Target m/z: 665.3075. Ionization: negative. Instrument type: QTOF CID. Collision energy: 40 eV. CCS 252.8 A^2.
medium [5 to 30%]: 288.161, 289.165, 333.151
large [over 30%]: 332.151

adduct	[2M-H]-
formula	C18H23NO5
fragments	332.151 C18H22NO5-; 288.161 C17H22NO3-
groups	carboxylic acid, amide, methoxy, benzene ring, pyrrolidine
smiles	O=C(c1cc(OC)c(OC)cc1C)N1CC2CCCC2(C(=O)O)C1
name	(3aS,6aR)-2-(4,5-dimethoxy-2-methylbenzoyl)-octahydrocyclopenta[c]pyrrole-3a-carboxylic acid
